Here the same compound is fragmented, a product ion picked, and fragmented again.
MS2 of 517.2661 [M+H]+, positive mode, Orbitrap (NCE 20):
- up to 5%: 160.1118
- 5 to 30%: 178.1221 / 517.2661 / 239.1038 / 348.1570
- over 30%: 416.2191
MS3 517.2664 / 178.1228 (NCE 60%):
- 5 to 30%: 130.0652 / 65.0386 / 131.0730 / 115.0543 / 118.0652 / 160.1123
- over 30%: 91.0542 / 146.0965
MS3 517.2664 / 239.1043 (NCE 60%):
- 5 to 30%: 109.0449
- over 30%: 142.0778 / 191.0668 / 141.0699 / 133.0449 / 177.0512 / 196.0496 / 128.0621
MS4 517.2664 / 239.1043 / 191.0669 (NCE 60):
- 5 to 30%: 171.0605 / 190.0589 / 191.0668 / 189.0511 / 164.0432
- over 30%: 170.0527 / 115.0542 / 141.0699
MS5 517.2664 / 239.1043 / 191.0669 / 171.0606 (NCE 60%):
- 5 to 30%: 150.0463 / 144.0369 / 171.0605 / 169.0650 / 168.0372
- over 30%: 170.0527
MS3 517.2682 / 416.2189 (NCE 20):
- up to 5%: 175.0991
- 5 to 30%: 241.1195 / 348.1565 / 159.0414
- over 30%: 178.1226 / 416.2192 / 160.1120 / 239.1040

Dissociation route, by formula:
C29H36F3N2O3+, minus C18H20F3NO2 gives C11H16NO+
C29H36F3N2O3+, minus C15H22N2O3 gives C14H14F3+, minus C2H5F gives C12H9F2+, minus FH gives C12H8F+
Formula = C29H35F3N2O3
Smiles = CCc1cc(C(C)=NOCc2ccc(C3CCCCC3)c(C(F)(F)F)c2)ccc1CN1CC(C(=O)O)C1
Name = Siponimod
